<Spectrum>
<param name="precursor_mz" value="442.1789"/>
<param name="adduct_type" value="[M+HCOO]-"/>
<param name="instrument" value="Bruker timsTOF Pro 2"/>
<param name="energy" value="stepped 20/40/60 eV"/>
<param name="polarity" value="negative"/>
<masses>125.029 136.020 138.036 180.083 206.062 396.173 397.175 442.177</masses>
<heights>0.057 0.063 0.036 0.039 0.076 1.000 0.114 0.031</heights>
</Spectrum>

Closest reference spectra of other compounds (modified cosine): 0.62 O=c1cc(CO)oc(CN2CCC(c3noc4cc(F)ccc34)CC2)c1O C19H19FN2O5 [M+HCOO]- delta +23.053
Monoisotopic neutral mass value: 397.1802
Assigned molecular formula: C22H24FN3O3
State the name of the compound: N-cyclopropyl-3-{[2-(8-fluoro-2-methyl-3,4-dihydro-2H-1,4-benzoxazin-4-yl)acetamido]methyl}benzamide
What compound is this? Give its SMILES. CC1CN(CC(=O)NCc2cccc(C(=O)NC3CC3)c2)c2cccc(F)c2O1
